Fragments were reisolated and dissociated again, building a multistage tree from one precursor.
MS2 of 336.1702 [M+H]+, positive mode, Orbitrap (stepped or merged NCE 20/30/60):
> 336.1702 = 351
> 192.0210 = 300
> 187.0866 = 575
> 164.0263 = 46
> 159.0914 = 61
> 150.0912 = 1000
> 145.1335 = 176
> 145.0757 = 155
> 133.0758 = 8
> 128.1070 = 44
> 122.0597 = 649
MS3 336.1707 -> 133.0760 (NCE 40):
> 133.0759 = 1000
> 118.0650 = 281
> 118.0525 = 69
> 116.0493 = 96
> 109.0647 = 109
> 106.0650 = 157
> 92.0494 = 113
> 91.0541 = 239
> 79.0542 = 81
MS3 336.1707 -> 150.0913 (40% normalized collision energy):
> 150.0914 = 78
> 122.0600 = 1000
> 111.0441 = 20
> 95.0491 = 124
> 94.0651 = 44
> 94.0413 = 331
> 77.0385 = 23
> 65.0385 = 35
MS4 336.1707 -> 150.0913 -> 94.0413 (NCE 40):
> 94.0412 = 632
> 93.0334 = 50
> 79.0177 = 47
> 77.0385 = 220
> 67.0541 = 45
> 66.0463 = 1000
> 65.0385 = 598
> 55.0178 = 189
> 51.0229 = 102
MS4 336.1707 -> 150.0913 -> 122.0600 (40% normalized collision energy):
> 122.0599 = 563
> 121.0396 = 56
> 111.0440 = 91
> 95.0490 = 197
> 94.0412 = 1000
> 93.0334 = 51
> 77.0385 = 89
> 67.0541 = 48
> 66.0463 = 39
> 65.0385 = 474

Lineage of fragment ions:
C20H22N3O2+ -(C12H13NO2)-> C8H9N2+
C20H22N3O2+ -(C11H10N2O)-> C9H12NO+ -(C3H6N)-> C6H6O+
C20H22N3O2+ -(C11H10N2O)-> C9H12NO+ -(C2H4)-> C7H8NO+
{"formula": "C20H21N3O2", "smiles": "CCOc1ccc(N2CC(c3nc4ccc(C)cc4[nH]3)CC2=O)cc1"}
